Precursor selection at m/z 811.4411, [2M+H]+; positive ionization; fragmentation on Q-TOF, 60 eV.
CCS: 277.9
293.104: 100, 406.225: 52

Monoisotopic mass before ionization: 405.2165. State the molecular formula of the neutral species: C23H27N5O2. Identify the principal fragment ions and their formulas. 406.225 C23H28N5O2+, 293.104 C16H13N4O2+. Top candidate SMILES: Cc1ccc(C(=O)N2CC(C)CC(C)C2)cc1NC(=O)c1cnc2c(cnn2C)c1.
